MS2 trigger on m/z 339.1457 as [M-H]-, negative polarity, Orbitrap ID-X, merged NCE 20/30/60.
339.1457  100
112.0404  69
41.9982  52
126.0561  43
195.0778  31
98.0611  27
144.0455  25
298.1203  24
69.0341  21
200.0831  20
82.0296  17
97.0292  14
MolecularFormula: C18H20N4O3. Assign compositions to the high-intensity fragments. 195.0778 C9H11N2O3-, 126.0561 C6H8NO2-, 41.9982 CNO-. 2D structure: Cc1noc(C)c1CC(=O)NCC(O)c1ccc(-n2cccn2)cc1. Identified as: 2-(3,5-dimethyl-1,2-oxazol-4-yl)-N-{2-hydroxy-2-[4-(1H-pyrazol-1-yl)phenyl]ethyl}acetamide.
